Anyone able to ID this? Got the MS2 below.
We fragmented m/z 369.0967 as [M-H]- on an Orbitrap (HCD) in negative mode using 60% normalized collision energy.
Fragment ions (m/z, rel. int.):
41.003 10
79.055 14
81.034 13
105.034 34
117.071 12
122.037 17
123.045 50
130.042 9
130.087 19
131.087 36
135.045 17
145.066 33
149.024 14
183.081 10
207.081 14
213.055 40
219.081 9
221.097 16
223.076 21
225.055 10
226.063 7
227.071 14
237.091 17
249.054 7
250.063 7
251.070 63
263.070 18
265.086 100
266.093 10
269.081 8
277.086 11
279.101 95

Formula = C20H18O7
Smiles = CC=C(C)c1c2c(c(C)c(O)c1C(=O)O)OC(=O)c1c(C)cc(O)cc1O2
